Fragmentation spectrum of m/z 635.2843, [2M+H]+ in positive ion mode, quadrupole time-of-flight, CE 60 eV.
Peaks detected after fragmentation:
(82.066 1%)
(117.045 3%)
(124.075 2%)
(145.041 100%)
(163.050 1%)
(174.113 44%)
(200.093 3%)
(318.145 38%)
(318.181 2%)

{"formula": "C16H19N3O4", "fragments": "318.145 C16H20N3O4+, 174.113 C8H16NO3+, 145.041 C8H5N2O+, 117.045 C7H5N2+", "smiles": "O=C(O)COCC1CCN(C(=O)c2cc3cccnc3[nH]2)CC1"}
